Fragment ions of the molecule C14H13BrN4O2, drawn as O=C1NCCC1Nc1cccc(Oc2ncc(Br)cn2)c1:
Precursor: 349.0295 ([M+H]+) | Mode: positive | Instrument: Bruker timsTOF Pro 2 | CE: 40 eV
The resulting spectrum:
intense [over 30%]:
292.0074
moderate [5 to 30%]:
119.0631 [C7H7N2+]; 129.0565; 130.0609; 136.0775 [C8H10NO+]; 168.0554; 170.0468; 170.0815; 171.0950; 172.0972; 182.0814; 186.0665
